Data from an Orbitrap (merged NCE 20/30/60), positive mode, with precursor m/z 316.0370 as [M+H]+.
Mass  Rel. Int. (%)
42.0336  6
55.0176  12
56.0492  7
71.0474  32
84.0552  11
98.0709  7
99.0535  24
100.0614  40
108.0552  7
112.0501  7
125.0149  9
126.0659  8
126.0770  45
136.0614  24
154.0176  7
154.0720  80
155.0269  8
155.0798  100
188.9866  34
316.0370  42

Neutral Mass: 315.0290
Precursor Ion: C11H12Cl2N5O2+
Fragments: 155.0798 C5H9N5O+, 154.0720 C5H8N5O+, 126.0770 C4H8N5+
Diagnostic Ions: 125.0149 = chlorobenzyl
Formula: C11H11Cl2N5O2
Rdbe: 8
Groups: amide; benzene ring; aryl chloride
Smiles: CC(Oc1ccc(Cl)cc1Cl)C(=O)Nc1nnn(C)n1
Name: 2-(2,4-dichlorophenoxy)-N-(2-methyl-2H-tetrazol-5-yl)propanamide
